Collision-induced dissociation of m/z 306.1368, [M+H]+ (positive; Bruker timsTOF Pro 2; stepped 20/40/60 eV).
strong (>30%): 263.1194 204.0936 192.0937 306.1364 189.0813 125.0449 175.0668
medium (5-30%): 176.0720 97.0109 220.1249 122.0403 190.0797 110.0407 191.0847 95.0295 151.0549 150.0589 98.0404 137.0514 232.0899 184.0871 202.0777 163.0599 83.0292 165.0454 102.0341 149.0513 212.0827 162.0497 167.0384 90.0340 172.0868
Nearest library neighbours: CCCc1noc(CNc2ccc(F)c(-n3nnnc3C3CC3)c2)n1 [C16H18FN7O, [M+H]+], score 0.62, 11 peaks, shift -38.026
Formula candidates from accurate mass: C15H20N3O2P (+0.7 ppm), C11H17F2N5O3 (-1.4 ppm), C14H16FN5O2 (+2.4 ppm), C15H25Cl2NO (-5.9 ppm), C10H22ClF2N3O3 (-7.4 ppm); 29 CHNOPSFCl formulas within 10 ppm
Elemental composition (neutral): C14H16FN5O2
What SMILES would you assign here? CCOCC(=O)Nc1cc(-n2nnnc2C2CC2)ccc1F
Compound: N-[5-(5-cyclopropyl-1H-1,2,3,4-tetrazol-1-yl)-2-fluorophenyl]-2-ethoxyacetamide
